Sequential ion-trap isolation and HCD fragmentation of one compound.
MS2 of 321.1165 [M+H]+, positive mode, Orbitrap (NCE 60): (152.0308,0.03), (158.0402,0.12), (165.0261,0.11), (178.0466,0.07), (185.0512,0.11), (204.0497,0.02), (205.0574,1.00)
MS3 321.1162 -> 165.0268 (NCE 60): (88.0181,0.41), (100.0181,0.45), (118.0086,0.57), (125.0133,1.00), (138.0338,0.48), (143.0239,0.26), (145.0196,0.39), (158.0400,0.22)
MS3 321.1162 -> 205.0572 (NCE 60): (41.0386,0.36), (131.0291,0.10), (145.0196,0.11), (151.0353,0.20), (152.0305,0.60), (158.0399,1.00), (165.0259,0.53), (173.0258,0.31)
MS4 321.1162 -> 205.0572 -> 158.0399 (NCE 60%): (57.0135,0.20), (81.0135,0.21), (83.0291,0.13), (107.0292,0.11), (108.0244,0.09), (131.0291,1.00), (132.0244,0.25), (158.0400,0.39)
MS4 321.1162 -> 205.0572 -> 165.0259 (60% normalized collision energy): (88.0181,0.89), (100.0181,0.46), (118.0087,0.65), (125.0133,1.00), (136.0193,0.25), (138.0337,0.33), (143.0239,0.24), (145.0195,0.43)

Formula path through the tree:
C15H15F2N4O2+ -(C7H12N2O2)-> C8H3F2N2+
C15H15F2N4O2+ -(C4H8N2O2)-> C11H7F2N2+ -(CH2FN)-> C10H5FN+
C15H15F2N4O2+ -(C4H8N2O2)-> C11H7F2N2+ -(C3H4)-> C8H3F2N2+
Predicted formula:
C15H14F2N4O2
Compound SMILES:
COC1CC(c2nnc(C)o2)N(c2c(F)cc(C#N)cc2F)C1
